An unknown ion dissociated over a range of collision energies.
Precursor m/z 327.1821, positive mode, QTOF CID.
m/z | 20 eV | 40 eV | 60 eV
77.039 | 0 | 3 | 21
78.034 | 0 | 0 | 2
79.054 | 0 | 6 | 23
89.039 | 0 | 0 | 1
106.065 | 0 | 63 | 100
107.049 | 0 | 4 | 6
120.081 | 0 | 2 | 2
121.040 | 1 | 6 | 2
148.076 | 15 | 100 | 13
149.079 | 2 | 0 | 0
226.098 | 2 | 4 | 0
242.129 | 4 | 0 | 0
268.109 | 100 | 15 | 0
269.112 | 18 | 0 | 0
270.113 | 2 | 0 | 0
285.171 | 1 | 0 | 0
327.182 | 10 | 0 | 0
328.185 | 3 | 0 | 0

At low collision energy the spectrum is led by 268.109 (C15H14N3O2+); at high energy, 106.065 (C7H8N+) takes over.
Q: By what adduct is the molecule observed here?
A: [M+H]+
Q: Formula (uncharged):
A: C18H22N4O2
Q: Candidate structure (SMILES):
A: C(=O)(NCCC)c1ccc(NCc2cccc(NC(C)=O)c2)nc1
